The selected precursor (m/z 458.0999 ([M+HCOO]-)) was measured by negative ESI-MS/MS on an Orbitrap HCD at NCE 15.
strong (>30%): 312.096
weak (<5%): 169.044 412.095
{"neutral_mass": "413.1021", "formula": "C18H18F3N3O3S", "fragments": "312.096 C14H13F3N3O2-", "groups": "amide, thioether, benzene ring, pyrimidine, trifluoromethyl", "smiles": "CC(C)c1cc(=O)n2c(n1)SCC2CC(=O)Nc1ccc(OC(F)(F)F)cc1"}
